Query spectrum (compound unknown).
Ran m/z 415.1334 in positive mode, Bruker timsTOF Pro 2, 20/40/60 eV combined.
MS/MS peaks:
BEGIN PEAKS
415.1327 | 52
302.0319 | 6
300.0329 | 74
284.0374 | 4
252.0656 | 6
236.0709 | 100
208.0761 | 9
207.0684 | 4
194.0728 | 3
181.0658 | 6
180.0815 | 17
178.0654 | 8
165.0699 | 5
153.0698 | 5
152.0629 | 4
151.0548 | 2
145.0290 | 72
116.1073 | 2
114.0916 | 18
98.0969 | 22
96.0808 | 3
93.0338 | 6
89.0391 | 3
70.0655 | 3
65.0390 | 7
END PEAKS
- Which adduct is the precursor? [M+H]+
- Chemical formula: C21H22N2O5S
- Structure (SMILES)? CC1CN(S(=O)(=O)c2ccc(NC(=O)c3cc4ccccc4o3)cc2)CC(C)O1
